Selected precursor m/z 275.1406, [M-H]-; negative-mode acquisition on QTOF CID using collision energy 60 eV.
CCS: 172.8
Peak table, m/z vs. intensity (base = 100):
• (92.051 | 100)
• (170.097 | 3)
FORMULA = C15H20N2O3
GROUPS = carboxylic acid; amide; aniline nitrogen; benzene ring
SMILES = O=C(O)CNC(=O)c1ccccc1NC1CCCCC1
